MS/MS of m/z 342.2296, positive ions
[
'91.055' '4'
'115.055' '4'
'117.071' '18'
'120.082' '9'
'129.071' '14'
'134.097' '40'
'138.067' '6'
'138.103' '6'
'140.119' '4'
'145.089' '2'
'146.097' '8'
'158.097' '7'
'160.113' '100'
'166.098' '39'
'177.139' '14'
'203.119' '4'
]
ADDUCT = [M+H]+
NEUTRAL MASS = 341.2216
CANDIDATE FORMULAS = C11H29ClFN9 (+1.4 ppm), C19H27N5O (+2.2 ppm), C16H31N5OS (-7.6 ppm); 17 CHNOPSFCl formulas within 10 ppm
FORMULA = C19H27N5O
FRAGMENTS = 166.098 C8H12N3O+; 160.113 C11H14N+; 134.097 C9H12N+
SMILES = CCn1nc(C)c(NC(=O)NC2CCN(C)C2c2ccccc2)c1C
INSTRUMENT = Bruker timsTOF Pro 2
COLLISION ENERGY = 40 eV
CCS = 188.1
